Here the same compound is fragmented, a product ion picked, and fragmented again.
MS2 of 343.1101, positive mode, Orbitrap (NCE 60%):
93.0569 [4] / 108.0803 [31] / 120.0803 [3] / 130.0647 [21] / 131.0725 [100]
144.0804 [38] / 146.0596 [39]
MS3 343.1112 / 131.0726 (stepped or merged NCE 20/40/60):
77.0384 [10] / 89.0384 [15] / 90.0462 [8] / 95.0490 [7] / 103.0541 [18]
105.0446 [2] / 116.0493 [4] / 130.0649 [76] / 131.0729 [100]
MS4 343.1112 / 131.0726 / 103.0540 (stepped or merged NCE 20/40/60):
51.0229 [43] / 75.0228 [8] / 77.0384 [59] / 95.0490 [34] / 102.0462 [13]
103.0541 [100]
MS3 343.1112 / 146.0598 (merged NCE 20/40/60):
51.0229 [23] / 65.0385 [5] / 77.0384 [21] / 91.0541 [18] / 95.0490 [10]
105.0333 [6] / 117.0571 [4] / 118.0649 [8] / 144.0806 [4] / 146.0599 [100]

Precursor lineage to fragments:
C18H19N2O3S+, minus C9H10NO3S gives C9H9N+, minus CH2N gives C8H7+
C18H19N2O3S+, minus C9H11NO2S gives C9H8NO+
Adduct:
[M+H]+
Neutral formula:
C18H18N2O3S
Can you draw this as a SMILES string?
Cc1ccc(NC(=O)CS(=O)(=O)c2cn(C)c3ccccc23)cc1
